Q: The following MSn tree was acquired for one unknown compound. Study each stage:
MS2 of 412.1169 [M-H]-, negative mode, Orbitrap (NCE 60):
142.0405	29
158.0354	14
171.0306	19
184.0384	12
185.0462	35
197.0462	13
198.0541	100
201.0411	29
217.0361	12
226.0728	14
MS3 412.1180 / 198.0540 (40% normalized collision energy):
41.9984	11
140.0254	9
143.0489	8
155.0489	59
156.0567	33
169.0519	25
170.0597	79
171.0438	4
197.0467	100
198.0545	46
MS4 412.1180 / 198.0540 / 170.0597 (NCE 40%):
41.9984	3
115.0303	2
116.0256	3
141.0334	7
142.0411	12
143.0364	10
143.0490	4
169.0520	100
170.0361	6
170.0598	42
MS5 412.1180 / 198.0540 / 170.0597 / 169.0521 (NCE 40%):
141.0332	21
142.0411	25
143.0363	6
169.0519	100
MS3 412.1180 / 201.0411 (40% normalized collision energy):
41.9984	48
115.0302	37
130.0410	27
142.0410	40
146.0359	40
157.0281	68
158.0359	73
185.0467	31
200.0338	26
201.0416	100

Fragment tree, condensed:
C20H19ClN5O3-, minus C11H14ClNO gives C9H5N4O2-
formula	C20H20ClN5O3
smiles	CC(c1ccccc1Cl)N1CCN(c2cc3nc[nH]c(=O)c3cc2[N+](=O)[O-])CC1
